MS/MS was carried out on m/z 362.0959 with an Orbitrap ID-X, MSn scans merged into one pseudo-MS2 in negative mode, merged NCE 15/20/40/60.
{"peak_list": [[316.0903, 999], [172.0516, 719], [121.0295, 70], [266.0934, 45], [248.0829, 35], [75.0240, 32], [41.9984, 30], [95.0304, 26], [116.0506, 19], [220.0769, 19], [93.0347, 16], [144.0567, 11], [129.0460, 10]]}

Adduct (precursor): [M+HCOO]-
What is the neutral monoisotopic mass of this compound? 317.0976
Possible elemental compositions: C16H13F2N3O2 (+0.4 ppm), C18H17ClFNO (-1.8 ppm), C11H11N9O3 (-2.5 ppm); 29 CHNOPSFCl formulas within 5 ppm
Which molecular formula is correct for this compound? C16H13F2N3O2
Can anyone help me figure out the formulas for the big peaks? 316.0903 C16H12F2N3O2-; 172.0516 C9H6N3O-; 121.0295 C7H5O2-
Assigned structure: C(F)(F)Oc1cccc(C(=O)Nc2ccc3c(C)[nH]nc3c2)c1
